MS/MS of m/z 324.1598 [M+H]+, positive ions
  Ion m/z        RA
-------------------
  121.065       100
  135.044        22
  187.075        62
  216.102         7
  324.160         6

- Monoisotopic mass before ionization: 323.1521
- What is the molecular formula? C20H21NO3
- Do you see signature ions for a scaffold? 121.065 = methoxybenzyl
- Enter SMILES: o1c(C(=O)NCc2ccc(OC)cc2)c(C)c2ccc(C)c(C)c12
- Instrument: Orbitrap ID-X
- Which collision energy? NCE 20
